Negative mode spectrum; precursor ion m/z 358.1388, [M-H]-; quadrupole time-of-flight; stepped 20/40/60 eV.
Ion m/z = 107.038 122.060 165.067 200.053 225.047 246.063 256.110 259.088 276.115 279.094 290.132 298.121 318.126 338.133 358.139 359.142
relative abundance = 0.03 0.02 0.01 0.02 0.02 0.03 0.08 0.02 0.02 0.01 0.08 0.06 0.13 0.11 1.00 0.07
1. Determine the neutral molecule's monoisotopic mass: 359.1457
2. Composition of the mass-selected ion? C16H19F3N3O3-
3. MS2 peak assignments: 338.133 C16H18F2N3O3-, 318.126 C16H17FN3O3-, 298.121 C16H16N3O3-
4. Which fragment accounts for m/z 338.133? C16H18F2N3O3-
5. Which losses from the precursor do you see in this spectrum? FH (hydrogen fluoride) to 338.133
6. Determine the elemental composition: C16H20F3N3O3
7. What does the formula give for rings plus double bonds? 7
8. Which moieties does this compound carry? amide; methoxy; pyridine; piperidine; trifluoromethyl
9. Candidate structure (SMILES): COc1cc(C(=O)N2CC(NC(C)=O)CCC2C(F)(F)F)cc(C)n1
